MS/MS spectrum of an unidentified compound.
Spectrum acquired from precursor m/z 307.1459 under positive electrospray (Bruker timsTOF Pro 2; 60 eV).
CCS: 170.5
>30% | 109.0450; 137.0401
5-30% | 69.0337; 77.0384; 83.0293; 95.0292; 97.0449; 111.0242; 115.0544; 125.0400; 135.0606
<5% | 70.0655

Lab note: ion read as [M+H]+, so M = 307.1459 - 1.0073 = 306.1386 Da.
Candidates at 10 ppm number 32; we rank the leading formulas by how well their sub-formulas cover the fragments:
C16H19FN2O3 +2.1 ppm, 100%
C9H16F2N8O2 +7.2 ppm, 96%
C11H17F3N6O -9.7 ppm, 96%
The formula C16H19FN2O3 best accounts for the observed fragments, at +2.1 ppm and RDBE 8.
Sub-formulas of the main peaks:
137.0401 C8H6FO+, loss of C8H14N2O2
125.0400 C7H6FO+, loss of C9H14N2O2
115.0544 C9H7+, loss of C7H13FN2O3
111.0242 C6H4FO+, loss of C10H16N2O2
109.0450 C7H6F+, loss of C9H14N2O3; fluorobenzyl
97.0449 C6H6F+, loss of C10H14N2O3
95.0292 C6H4F+, loss of C10H16N2O3
83.0293 C5H4F+, loss of C11H16N2O3
69.0337 C4H5O+, loss of C12H15FN2O2
With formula C16H19FN2O3, the structure that explains the spectrum is C1(C(=O)NC)(C(=O)N2CCC(Oc3cccc(F)c3)C2)CC1.
